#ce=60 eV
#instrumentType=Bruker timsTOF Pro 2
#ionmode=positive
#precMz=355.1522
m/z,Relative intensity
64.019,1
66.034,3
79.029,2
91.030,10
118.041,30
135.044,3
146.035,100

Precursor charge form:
[M+H]+
Give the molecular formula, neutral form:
C17H18N6O3
What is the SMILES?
CC1CN(C(=O)c2cnn3cccnc23)CC(c2nc(C3CC3)no2)O1
Assigned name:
(2R,6R)-2-(3-cyclopropyl-1,2,4-oxadiazol-5-yl)-6-methyl-4-{pyrazolo[1,5-a]pyrimidine-3-carbonyl}morpholine
